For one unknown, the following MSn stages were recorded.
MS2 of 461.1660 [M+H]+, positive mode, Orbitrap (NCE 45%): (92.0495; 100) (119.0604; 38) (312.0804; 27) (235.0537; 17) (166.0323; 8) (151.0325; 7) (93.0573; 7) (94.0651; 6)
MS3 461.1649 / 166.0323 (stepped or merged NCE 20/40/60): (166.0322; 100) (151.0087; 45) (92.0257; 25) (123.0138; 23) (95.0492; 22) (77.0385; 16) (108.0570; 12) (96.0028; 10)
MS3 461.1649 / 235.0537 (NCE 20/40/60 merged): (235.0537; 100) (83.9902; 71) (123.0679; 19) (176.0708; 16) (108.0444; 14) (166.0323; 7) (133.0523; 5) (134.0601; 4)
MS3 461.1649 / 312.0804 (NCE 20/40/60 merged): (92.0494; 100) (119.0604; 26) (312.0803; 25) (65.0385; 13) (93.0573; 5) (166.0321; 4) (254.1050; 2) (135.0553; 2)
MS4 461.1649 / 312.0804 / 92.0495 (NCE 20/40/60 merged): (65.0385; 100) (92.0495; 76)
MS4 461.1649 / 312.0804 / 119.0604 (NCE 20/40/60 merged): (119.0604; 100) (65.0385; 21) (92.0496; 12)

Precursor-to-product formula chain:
C25H25N4O3S+, minus C17H17N3O2 gives C8H8NOS+
C25H25N4O3S+, minus C14H14N2O gives C11H11N2O2S+
C25H25N4O3S+, minus C9H11NO gives C16H14N3O2S+, minus C10H8N2O2S gives C6H6N+
C25H25N4O3S+, minus C9H11NO gives C16H14N3O2S+, minus C9H7NO2S gives C7H7N2+
Which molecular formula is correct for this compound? C25H24N4O3S. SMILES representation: COc1ccc(N2C(=O)C(CC(=O)Nc3cccc(C)c3)N(Cc3ccncc3)C2=S)cc1.
